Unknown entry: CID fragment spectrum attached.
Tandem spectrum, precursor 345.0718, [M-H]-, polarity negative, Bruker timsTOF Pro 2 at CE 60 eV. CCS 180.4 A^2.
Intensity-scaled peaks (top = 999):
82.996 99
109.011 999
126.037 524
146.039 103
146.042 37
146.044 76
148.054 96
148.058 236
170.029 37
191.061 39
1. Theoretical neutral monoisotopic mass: 346.0787
2. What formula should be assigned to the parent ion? C17H14FN2O3S-
3. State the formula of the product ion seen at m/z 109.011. C6H5S-
4. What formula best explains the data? C17H15FN2O3S
5. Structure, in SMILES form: O=C(O)CC(NC(=O)Cc1c[nH]c2ccc(F)cc12)c1cccs1
